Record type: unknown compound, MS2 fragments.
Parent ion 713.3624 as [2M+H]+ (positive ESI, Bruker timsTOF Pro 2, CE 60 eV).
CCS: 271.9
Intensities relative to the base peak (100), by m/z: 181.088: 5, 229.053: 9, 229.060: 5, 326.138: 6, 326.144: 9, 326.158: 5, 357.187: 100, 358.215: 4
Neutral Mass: 356.1770
Fragments: 229.053 C10H13O4S+
Formula: C17H28N2O4S
Rdbe: 5
Groups: secondary amine; sulfonamide; benzene ring; piperidine
Smiles: CCOc1ccc(S(=O)(=O)N2CCCC(CNC)C2)cc1OCC
